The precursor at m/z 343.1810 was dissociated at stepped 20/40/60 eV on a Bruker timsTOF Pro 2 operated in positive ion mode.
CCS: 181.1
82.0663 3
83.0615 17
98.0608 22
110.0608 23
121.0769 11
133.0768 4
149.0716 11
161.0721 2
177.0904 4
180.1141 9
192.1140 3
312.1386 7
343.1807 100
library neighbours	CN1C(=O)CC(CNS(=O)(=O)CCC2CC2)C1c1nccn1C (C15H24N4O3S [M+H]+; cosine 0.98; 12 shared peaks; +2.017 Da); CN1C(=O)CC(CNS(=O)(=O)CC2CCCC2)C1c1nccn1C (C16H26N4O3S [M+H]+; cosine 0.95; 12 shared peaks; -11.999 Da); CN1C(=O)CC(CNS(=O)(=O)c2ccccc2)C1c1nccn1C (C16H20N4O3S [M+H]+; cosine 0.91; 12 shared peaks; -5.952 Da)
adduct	[M+H]+
formula	C15H26N4O3S
fragments	312.1386 C14H22N3O3S+; 180.1141 C9H14N3O+; 149.0716 C8H9N2O+; 133.0768 C8H9N2+; 121.0769 C7H9N2+; 110.0608 C6H8NO+; 98.0608 C5H8NO+; 83.0615 C4H7N2+
smiles	C1(c2nccn2C)C(CNS(=O)(=O)CC(C)(C)C)CC(=O)N1C
